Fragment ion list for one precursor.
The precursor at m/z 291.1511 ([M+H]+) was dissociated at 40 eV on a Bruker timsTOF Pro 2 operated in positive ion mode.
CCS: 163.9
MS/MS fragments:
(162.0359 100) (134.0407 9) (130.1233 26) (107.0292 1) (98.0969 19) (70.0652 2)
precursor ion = C16H20FN2O2+
fragments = 162.0359 C9H5FNO+, 134.0407 C8H5FN+, 130.1233 C7H16NO+, 98.0969 C6H12N+
formula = C16H19FN2O2
rdbe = 8
smiles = COCC1(C)CCN(C(=O)c2c[nH]c3cccc(F)c23)C1
